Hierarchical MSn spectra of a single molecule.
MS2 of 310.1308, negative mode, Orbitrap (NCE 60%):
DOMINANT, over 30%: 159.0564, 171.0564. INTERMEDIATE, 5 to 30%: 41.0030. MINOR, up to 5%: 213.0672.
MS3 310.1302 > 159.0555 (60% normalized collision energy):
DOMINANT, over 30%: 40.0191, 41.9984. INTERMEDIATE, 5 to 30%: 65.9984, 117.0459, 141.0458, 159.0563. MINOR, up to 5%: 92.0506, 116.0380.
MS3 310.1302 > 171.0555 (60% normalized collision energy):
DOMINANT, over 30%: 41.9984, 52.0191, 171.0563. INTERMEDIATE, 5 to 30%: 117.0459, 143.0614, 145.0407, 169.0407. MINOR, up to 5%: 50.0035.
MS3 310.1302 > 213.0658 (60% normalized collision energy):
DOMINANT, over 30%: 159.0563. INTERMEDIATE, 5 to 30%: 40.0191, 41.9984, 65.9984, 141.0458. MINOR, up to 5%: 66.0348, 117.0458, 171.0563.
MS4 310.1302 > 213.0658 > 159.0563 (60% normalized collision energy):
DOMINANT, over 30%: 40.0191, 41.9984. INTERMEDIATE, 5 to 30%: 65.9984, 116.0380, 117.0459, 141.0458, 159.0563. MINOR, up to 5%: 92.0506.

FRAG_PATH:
C16H16N5O2- -(C7H9N3O)-> C9H7N2O-
C16H16N5O2- -(C6H9N3O)-> C10H7N2O-
The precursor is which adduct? [M-H]-. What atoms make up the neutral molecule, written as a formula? C16H17N5O2. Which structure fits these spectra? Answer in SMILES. Cn1cc(NC(=O)CCCc2nc(=O)c3ccccc3[nH]2)cn1.
